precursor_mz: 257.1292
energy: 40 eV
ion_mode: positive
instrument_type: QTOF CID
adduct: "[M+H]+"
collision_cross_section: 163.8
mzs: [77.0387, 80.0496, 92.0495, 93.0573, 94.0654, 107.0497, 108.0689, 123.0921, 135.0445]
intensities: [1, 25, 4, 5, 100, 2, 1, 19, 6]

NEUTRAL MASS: 256.1212
FRAGMENTS: 123.0921 C7H11N2+, 94.0654 C6H8N+, 80.0496 C5H6N+
FORMULA: C15H16N2O2
RDBE: 9
NAME: 2-hydroxy-N,5-dimethyl-N-[(pyridin-3-yl)methyl]benzamide
SMILES: Cc1ccc(O)c(C(=O)N(C)Cc2cccnc2)c1
